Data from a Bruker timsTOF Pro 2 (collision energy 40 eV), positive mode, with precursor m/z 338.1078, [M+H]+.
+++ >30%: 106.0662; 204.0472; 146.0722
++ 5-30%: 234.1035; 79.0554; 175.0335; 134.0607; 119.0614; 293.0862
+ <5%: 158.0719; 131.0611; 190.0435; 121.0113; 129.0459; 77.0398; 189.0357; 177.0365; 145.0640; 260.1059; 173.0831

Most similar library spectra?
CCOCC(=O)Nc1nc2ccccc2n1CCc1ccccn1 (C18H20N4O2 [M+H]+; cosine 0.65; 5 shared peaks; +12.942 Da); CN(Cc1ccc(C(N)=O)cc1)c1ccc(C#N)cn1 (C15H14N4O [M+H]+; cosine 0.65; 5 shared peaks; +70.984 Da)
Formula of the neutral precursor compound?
C17H15N5OS
Are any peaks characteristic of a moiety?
77.0398 = phenyl
Structure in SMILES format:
Cn1c2ccccc2n2c(SC(C(N)=O)c3ccccc3)nnc12
